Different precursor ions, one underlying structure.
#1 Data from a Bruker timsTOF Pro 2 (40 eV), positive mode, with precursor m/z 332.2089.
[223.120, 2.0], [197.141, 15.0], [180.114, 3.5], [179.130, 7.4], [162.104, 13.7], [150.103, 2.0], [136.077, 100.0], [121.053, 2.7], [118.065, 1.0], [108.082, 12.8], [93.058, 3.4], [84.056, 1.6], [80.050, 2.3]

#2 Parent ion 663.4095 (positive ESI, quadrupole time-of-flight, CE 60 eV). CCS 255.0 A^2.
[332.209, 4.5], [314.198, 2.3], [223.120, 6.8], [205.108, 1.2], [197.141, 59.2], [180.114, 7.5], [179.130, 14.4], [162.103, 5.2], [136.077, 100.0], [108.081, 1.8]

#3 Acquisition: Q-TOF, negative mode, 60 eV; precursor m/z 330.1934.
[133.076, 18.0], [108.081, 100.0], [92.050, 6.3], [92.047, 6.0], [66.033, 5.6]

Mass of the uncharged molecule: 331.2016 from 332.2089 as [M+H]+; 331.2011 from 663.4095 as [2M+H]+; 331.2007 from 330.1934 as [M-H]-.
formula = C17H25N5O2
fragments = from the [M-H]- precursor, 133.076 C8H9N2-, 108.081 C7H10N-, 92.050 C6H6N-
smiles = CC(C)c1[nH]ccc1C(=O)NCC1CC(c2nncn2C)CC1O
